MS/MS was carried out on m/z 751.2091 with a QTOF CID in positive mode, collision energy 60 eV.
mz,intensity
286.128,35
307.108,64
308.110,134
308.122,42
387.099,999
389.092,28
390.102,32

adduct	[2M+Na]+
formula	C17H20N2O5S
smiles	COc1cc(C)ccc1Oc1ccc(NC(=O)C(C)S(C)(=O)=O)cn1
name	2-methanesulfonyl-N-[6-(2-methoxy-4-methylphenoxy)pyridin-3-yl]propanamide
